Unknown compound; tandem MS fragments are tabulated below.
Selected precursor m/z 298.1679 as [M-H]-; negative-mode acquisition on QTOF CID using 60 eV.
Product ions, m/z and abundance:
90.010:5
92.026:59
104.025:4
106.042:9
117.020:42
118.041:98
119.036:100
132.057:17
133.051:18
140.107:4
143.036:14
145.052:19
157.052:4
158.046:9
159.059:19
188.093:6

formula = C16H21N5O
smiles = N#Cc1cnc(NC2CCN(C(=O)C3CCCCC3)C2)cn1
